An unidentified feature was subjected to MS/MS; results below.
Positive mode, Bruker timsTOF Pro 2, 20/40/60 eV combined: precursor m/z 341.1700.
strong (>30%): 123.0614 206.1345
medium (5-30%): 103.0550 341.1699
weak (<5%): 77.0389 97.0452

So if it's [M+H]+, the molecule itself is 341.1700 - 1.0073 = 340.1627 Da.
Exam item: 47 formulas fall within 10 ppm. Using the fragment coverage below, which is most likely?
C15H19F3N6 +1.2 ppm, 100%
C17H25FN2O2S +1.9 ppm, 100%
C12H20F4N6O -2.2 ppm, 100%
Fragment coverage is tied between C17H25FN2O2S and C15H19F3N6; the assignment is C17H25FN2O2S (+1.9 ppm, RDBE 6).
Major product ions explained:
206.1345 C13H17FN+, loss of C4H9NO2S
123.0614 C8H8F+, loss of C9H18N2O2S
77.0389 C6H5+, loss of C11H21FN2O2S; phenyl
The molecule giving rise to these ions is c1(C)cc(CN2CCC(N3CCS(=O)(=O)CC3)CC2)ccc1F (C17H25FN2O2S).
